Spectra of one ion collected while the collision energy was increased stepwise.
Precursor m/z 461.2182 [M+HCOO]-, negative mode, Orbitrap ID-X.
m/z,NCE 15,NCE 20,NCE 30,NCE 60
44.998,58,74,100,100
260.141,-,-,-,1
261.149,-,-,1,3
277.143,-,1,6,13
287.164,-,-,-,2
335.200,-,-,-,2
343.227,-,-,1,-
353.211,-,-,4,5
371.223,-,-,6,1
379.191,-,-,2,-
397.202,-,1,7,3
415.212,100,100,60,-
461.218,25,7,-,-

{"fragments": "415.212 C24H31O6-; 277.143 C16H21O4-", "formula": "C24H32O6", "np_class": "Terpenoids / Steroids / Bufadienolides", "smiles": "CC12CCC(O)CC1CCC1C2C(=O)C(O)C2(C)C(c3ccc(=O)oc3)CCC12O"}
